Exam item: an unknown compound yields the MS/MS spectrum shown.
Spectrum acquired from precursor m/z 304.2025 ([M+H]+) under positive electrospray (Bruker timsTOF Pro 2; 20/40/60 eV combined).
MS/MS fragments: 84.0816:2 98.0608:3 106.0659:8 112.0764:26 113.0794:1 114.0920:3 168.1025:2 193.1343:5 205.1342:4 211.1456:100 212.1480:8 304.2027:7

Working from [M+H]+: M = 304.2025 - 1.0073 = 303.1952 Da.
Against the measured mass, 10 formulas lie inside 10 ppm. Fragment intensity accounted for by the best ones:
C17H25N3O2 +1.8 ppm, 94%
C14H26FN3O3 -2.0 ppm, 84%
C15H30NO3P -3.7 ppm, 84%
C14H29N3O2S -9.3 ppm, 89%
C17H25N3O2 is favoured by the fragmentation data (+1.8 ppm; RDBE 7).
Sub-formulas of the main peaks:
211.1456 C11H19N2O2+, loss of C6H7N
205.1342 C12H17N2O+, loss of C5H9NO
193.1343 C11H17N2O+, loss of C6H9NO
112.0764 C6H10NO+, loss of C11H16N2O
106.0659 C7H8N+, loss of C10H18N2O2
Parts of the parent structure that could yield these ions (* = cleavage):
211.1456 *CN1CCCC(O)(C(=O)N2CCCC2)C1
205.1342 *C1(O)CCCN(CCc2ccncc2)C1
193.1343 *CN1CCCC(*)(C(=O)N2CCCC2)C1
112.0764 *CN1CCCC(*)(O)C1
Best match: O=C(N1CCCC1)C1(O)CCCN(CCc2ccncc2)C1 [C17H25N3O2]
